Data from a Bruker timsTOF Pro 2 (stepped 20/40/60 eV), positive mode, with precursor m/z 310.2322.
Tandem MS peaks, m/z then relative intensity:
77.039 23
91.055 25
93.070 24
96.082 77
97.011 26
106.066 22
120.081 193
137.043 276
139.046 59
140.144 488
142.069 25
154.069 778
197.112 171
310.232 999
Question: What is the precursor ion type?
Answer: [M+H]+
Question: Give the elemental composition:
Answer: C17H31N3S
Question: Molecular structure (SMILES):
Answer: C1(C)(C)CC(NCc2cnc(C(C)(C)C)s2)CC(C)(C)N1
Question: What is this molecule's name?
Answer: N-[(2-tert-butyl-1,3-thiazol-5-yl)methyl]-2,2,6,6-tetramethylpiperidin-4-amine
